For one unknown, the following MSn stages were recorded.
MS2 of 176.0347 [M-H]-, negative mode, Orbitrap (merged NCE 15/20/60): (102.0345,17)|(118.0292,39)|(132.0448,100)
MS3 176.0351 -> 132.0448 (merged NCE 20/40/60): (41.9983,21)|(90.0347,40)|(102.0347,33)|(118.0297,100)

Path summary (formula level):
C9H6NO3- -(CO2)-> C8H6NO-
Assigned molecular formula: C9H7NO3. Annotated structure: O=C(O)Cc1noc2ccccc12.
